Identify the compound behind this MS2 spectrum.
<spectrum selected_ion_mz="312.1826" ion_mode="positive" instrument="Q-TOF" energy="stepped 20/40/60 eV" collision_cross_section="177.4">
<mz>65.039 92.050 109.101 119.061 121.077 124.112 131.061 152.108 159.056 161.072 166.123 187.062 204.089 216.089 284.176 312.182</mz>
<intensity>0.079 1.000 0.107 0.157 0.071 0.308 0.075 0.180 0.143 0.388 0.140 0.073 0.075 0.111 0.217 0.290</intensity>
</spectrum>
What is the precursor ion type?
[M+H]+
Neutral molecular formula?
C17H21N5O
Molecular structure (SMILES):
O=C(c1cn(Cc2cccnc2)nn1)N1CCC2CCCCC21
